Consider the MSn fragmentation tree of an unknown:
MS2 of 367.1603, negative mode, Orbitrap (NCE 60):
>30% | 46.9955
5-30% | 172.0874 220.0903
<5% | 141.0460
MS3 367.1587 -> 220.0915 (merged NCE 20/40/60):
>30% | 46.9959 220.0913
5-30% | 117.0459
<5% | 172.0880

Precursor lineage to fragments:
C20H23N4OS- -(C9H9NO)-> C11H14N3S-
{"adduct": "[M-H]-", "formula": "C20H24N4OS", "smiles": "CSCCC(NC(=O)NCCc1ccccc1)c1nc2ccccc2[nH]1"}
